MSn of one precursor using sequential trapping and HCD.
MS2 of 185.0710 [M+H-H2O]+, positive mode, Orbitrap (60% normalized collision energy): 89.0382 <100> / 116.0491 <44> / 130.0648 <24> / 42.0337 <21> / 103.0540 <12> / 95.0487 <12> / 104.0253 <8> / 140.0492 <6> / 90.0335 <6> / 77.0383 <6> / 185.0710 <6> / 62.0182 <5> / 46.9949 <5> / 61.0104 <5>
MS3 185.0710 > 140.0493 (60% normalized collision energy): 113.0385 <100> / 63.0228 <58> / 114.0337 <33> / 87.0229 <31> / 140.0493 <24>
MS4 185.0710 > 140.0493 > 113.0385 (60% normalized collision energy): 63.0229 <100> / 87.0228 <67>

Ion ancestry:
C11H9N2O+ -(CH3NO)-> C10H6N+ -(CHN)-> C9H5+
Proposed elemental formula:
C11H10N2O2
Structure, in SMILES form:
Cc1ccn(-c2ccccc2C(=O)O)n1
